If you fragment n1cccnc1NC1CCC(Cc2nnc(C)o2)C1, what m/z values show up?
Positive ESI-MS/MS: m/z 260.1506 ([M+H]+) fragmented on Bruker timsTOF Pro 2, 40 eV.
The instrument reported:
[79.0300, 13%] [C4H3N2+], [81.0707, 8%] [C6H9+], [96.0563, 100%] [C4H6N3+], [99.0560, 54%] [C4H7N2O+], [165.1032, 24%] [C9H13N2O+],
[201.1136, 5%], [204.1140, 8%], [218.1397, 4%] [C11H16N5+]
